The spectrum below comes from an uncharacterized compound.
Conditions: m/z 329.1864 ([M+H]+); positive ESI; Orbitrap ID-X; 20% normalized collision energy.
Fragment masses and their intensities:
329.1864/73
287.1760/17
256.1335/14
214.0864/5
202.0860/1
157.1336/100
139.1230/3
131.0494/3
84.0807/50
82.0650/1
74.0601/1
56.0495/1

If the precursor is [M+H]+, then M = 329.1864 - 1.0073 = 328.1791 Da.
Against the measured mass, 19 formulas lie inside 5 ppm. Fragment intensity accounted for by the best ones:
C10H26FN6O3P +1.0 ppm, 100%
C19H24N2O3 +1.3 ppm, 100%
C9H22F2N8O3 +2.5 ppm, 98%
C14H25ClN6O +3.9 ppm, 98%
Result: C19H24N2O3 (+1.3 ppm, RDBE 9). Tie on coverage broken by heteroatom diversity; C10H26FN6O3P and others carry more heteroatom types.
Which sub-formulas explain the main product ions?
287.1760 C17H23N2O2+, loss of ketene (C2H2O)
256.1335 C16H18NO2+, loss of C3H7NO
214.0864 C13H12NO2+, loss of C6H13NO
157.1336 C8H17N2O+, loss of C11H8O2
139.1230 C8H15N2+, loss of C11H10O3
131.0494 C9H7O+, loss of C10H18N2O2
84.0807 C5H10N+, loss of C14H15NO3; tetrahydropyridinium (piperidine type)
Assign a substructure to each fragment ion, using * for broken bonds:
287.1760 *N(C)C1CCN(C(=O)CCc2cc3ccccc3o2)CC1
256.1335 *C1CCN(C(=O)CCc2cc3ccccc3o2)CC1
157.1336 *N1CCC(N(C)C(C)=O)CC1
131.0494 *Cc1cc2ccccc2o1
It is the C19H24N2O3 compound drawn as C1(N(C)C(C)=O)CCN(C(=O)CCc2cc3ccccc3o2)CC1.
A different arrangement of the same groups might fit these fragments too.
